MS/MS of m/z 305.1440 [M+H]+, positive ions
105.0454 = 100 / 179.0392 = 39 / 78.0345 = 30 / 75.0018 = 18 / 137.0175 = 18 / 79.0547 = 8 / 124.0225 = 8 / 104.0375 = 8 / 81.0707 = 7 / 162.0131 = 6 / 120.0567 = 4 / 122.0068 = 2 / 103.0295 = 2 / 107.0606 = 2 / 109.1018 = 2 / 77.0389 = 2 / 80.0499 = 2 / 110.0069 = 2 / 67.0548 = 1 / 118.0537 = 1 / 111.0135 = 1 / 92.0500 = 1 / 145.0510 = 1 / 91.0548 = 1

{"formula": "C15H20N4OS", "precursor_ion": "C15H21N4OS+", "fragments": "179.0392 C7H7N4S+; 137.0175 C6H5N2S+; 78.0345 C5H4N+", "smiles": "OCC1CCCCCC1Nc1nnc(-c2ccccn2)s1", "name": "(2-{[5-(pyridin-2-yl)-1,3,4-thiadiazol-2-yl]amino}cycloheptyl)methanol", "instrument": "Bruker timsTOF Pro 2", "collision_energy": "60 eV", "ccs": "172.1"}
